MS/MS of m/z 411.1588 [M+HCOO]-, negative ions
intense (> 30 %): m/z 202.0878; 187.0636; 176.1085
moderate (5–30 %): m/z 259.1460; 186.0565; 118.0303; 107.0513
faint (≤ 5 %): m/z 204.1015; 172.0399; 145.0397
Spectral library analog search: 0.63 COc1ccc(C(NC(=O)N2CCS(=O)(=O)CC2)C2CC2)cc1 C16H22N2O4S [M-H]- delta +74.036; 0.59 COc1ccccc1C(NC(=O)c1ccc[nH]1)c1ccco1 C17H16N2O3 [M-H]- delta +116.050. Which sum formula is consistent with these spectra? C18H26N2O4S. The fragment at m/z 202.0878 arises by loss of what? C7H15NO4S. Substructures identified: sulfone, methoxy, urea, benzene ring. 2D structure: C(NC(=O)N(CCS(C)(=O)=O)C1CC1)(c1ccc(OC)cc1)C1CC1. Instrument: Bruker timsTOF Pro 2. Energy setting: 40 eV. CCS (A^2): 199.3.
